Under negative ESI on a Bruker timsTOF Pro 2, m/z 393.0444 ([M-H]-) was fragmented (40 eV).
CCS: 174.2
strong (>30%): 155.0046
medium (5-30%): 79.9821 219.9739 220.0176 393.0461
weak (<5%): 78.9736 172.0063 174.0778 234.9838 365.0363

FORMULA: C14H14N6O4S2
RDBE: 11
SMILES: Cc1ccc(-n2nccc2NS(=O)(=O)c2cccc(S(N)(=O)=O)c2)nn1
